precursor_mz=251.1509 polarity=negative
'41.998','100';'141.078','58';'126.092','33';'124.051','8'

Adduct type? [M-H]-. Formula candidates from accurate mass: C7H21ClN8 (+1.6 ppm), C12H20N4O2 (-1.8 ppm), C11H24O6 (+3.5 ppm). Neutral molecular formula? C12H20N4O2. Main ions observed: 141.078 C5H9N4O-; 126.092 C7H12NO-; 124.051 C5H6N3O-; 41.998 CNO-. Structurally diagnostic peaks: 41.998 = cyanate. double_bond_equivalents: 5. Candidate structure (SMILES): O=C(NCCCc1n[nH]c(=O)[nH]1)C1CCCCC1. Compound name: N-[3-(5-oxo-2,5-dihydro-1H-1,2,4-triazol-3-yl)propyl]cyclohexanecarboxamide. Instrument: Orbitrap ID-X. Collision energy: NCE 60%.
